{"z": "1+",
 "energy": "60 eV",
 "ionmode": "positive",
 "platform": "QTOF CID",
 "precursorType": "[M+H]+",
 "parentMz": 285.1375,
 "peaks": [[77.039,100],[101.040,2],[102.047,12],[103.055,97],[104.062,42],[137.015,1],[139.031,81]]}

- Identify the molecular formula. C14H21ClN2O2
- Do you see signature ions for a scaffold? 77.039 = phenyl
- Identify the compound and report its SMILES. NC(=O)C(C)N(CCOC)Cc1ccc(C)c(Cl)c1
